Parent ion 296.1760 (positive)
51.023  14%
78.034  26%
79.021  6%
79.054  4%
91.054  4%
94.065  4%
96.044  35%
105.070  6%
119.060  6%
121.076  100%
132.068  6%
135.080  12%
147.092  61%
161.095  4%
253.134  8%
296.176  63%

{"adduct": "[M+H-H2O]+", "formula": "C18H23N3O2", "diagnostic_ions": "91.054 = benzyl/tropylium", "groups": "alcohol; methoxy; tertiary amine; benzene ring; pyridine; piperazine", "smiles": "N1(c2ccccn2)CCN(CC(O)c2ccc(OC)cc2)CC1", "name": "1-(4-METHOXYPHENYL)-2-[4-(PYRIDIN-2-YL)PIPERAZIN-1-YL]ETHAN-1-OL", "instrument": "Orbitrap ID-X, MSn scans merged into one pseudo-MS2", "collision_energy": "stepped or merged NCE 20/30/40/60"}
